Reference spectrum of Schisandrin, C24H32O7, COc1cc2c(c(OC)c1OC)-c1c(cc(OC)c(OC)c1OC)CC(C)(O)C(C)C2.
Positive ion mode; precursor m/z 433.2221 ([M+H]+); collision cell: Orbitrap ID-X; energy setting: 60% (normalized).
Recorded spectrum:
- 257.081 = 41
- 270.089 = 36 <C16H14O4+>
- 271.096 = 25 <C16H15O4+>
- 272.104 = 30 <C16H16O4+>
- 273.076 = 30
- 284.105 = 42 <C17H16O4+>
- 285.076 = 46
- 300.099 = 52 <C17H16O5+>
- 307.133 = 58 <C20H19O3+>
- 313.107 = 28 <C18H17O5+>
- 315.123 = 31 <C18H19O5+>
- 322.157 = 48 <C21H22O3+>
- 323.128 = 100 <C20H19O4+>
- 331.118 = 26 <C18H19O6+>
- 338.152 = 85 <C21H22O4+>
- 339.123 = 36 <C20H19O5+>
